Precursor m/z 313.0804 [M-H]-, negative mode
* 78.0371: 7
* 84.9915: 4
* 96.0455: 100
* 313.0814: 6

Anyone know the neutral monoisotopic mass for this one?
314.0878
Elemental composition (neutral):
C14H13F3N2O3
Interpreted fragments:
96.0455 C5H6NO-, 84.9915 CF3O-
Sum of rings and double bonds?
8
Structure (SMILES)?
O=C(NCc1ccc(OC(F)(F)F)cc1)NCc1ccco1
Instrument:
Bruker timsTOF Pro 2
CE:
20 eV
Collision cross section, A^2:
171.5
